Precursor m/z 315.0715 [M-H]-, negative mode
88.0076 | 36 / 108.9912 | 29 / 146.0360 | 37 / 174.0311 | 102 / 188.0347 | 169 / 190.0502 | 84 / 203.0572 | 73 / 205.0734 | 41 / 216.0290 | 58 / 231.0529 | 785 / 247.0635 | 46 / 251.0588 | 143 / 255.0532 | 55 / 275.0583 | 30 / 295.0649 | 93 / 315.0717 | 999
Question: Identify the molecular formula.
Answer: C12H11F3N4O3
Question: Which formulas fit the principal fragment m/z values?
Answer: 295.0649 C12H9F2N4O3-, 255.0532 C12H7N4O3-, 231.0529 C10H7N4O3-, 203.0572 C9H7N4O2-, 174.0311 C8H4N3O2-
Question: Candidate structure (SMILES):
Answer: Cn1c(=O)c2cc(NC(=O)CC(F)(F)F)cnc2n(C)c1=O
Question: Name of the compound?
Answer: N-{1,3-dimethyl-2,4-dioxo-1H,2H,3H,4H-pyrido[2,3-d]pyrimidin-6-yl}-3,3,3-trifluoropropanamide
Question: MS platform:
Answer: Bruker timsTOF Pro 2
Question: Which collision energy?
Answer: stepped 20/40/60 eV
Question: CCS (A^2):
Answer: 165.7
